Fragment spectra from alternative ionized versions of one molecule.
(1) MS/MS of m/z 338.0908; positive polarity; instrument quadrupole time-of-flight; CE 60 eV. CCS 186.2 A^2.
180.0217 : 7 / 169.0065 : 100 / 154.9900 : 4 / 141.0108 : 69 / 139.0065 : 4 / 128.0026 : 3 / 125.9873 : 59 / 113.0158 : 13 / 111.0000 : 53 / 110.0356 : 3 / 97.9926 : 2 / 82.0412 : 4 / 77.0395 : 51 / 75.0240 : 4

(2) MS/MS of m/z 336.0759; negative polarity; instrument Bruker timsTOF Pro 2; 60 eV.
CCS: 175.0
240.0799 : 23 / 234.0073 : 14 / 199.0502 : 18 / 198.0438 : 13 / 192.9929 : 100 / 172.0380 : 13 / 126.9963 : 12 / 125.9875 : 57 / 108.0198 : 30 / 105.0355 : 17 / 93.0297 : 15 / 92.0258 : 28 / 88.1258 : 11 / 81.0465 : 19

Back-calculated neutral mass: 337.0835 from 338.0908 as [M+H]+; 337.0832 from 336.0759 as [M-H]-.
Formula	C15H16ClN3O4
Fragments	from the [M+H]+ precursor, 169.0065 C8H6ClO2+, 141.0108 C7H6ClO+, 113.0158 C6H6Cl+, 111.0000 C6H4Cl+, 77.0395 C6H5+
Smiles	COc1cc(C(=O)Nc2cnn(C(C)(C)C(=O)O)c2)ccc1Cl
